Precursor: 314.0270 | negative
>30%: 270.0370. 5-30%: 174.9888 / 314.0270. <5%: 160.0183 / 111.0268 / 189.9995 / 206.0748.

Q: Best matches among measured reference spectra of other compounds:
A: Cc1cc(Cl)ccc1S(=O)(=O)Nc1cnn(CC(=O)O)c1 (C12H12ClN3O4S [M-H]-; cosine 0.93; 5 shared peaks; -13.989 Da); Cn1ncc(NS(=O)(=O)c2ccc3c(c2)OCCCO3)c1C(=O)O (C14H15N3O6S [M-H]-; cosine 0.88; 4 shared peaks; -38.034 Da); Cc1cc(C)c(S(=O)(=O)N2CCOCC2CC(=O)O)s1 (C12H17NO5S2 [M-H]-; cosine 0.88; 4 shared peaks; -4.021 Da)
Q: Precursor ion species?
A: [M-H]-
Q: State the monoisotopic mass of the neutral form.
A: 315.0347
Q: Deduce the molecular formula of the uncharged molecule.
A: C11H13N3O4S2
Q: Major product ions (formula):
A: 270.0370 C10H12N3O2S2-; 189.9995 C6H8NO2S2-; 174.9888 C6H7O2S2-; 160.0183 C4H6N3O2S-; 111.0268 C6H7S-
Q: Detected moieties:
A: carboxylic acid, sulfonamide, thiophene, pyrazole
Q: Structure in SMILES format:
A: Cc1cc(S(=O)(=O)Nc2cnn(CC(=O)O)c2)c(C)s1
Q: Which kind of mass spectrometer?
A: Orbitrap ID-X
Q: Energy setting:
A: NCE 20%
